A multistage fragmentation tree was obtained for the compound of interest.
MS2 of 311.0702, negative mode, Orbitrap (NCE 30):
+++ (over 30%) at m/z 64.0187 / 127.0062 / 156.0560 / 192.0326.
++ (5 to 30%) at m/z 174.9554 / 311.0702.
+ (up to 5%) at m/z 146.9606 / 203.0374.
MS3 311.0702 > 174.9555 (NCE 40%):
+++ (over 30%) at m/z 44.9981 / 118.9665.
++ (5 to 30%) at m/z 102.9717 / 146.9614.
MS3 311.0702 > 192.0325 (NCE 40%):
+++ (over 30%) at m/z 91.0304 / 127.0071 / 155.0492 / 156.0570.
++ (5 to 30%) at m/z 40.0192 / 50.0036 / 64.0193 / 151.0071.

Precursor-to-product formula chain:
C16H12ClN4O- -(C7H5NO)-> C9H7ClN3-
{"adduct": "[M-H]-", "formula": "C16H13ClN4O", "smiles": "Cc1c(C(=O)Nc2ccccc2)cnn1-c1cccnc1Cl"}
